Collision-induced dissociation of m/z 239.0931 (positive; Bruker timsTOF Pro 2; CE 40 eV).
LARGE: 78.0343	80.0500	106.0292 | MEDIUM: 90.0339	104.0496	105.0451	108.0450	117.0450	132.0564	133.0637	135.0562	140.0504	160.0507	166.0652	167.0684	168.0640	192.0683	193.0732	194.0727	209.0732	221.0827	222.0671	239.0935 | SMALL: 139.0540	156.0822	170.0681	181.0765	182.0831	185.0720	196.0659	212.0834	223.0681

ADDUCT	[M+H]+
FORMULA	C13H10N4O
FRAGMENTS	221.0827 C13H9N4+; 160.0507 C8H6N3O+; 132.0564 C7H6N3+; 117.0450 C7H5N2+; 106.0292 C6H4NO+; 90.0339 C6H4N+; 80.0500 C5H6N+; 78.0343 C5H4N+
SMILES	c1cc2cn[nH]c2cc1NC(=O)c1cccnc1
NAME	N-(1H-indazol-6-yl)pyridine-3-carboxamide
